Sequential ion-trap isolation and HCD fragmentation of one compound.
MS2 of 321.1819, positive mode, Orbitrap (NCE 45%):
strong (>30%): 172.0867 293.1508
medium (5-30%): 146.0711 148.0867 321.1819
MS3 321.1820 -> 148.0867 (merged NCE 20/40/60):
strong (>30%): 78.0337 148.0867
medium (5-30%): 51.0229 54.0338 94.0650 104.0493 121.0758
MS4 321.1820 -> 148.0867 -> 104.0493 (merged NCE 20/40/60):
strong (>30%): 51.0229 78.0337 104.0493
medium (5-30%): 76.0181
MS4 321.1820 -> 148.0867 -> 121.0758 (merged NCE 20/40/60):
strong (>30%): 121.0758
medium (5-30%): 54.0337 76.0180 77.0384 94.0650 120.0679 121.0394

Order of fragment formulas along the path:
C18H21N6+ -(C10H11N3)-> C8H10N3+ -(CH4N2)-> C7H6N+
C18H21N6+ -(C10H11N3)-> C8H10N3+ -(CHN)-> C7H9N2+
Adduct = [M+H]+
Formula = C18H20N6
Smiles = N#Cc1cccc(N2CCN(c3cc(C4CCC4)ncn3)CC2)n1
